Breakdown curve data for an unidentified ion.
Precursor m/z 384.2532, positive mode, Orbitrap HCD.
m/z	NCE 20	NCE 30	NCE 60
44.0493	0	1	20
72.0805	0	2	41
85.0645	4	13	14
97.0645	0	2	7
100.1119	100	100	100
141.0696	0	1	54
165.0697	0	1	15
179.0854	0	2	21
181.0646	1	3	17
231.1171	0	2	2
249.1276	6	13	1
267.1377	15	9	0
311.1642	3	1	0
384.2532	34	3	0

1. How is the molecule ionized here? [M+H]+
2. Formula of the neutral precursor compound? C24H33NO3
3. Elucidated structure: CCN(CC)CCOC(=O)C(Cc1cccc2ccccc12)CC1CCCO1
4. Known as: nafronyl
